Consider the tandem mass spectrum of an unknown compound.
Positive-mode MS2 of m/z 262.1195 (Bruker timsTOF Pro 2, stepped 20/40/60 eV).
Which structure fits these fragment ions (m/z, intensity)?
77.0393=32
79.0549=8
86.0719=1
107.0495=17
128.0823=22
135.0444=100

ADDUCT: [M+H]+
FORMULA: C13H15N3O3
SMILES: Cc1ccc(O)c(C(=O)N(C)Cc2noc(C)n2)c1
